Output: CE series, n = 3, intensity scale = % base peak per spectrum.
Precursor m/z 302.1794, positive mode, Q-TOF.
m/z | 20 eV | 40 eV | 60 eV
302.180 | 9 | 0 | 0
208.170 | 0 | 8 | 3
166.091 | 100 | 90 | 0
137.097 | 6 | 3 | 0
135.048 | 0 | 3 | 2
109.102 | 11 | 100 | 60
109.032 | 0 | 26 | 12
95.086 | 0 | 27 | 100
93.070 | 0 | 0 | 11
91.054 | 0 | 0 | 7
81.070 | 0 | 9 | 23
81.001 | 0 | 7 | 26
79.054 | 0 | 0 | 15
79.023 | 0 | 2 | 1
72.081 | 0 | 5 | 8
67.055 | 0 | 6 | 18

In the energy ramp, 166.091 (C6H16NO2S+) starts as the base peak and 95.086 (C7H11+) ends as it.
ADDUCT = [M+H]+
FRAGMENTS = 166.091 C6H16NO2S+, 109.102 C8H13+, 109.032 C3H9O2S+, 95.086 C7H11+, 93.070 C7H9+, 81.070 C6H9+, 81.001 CH5O2S+, 79.054 C6H7+
FORMULA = C15H27NO3S
SMILES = CCS(=O)(=O)CC(C)N(C)C(=O)CC1CC2CCC1C2
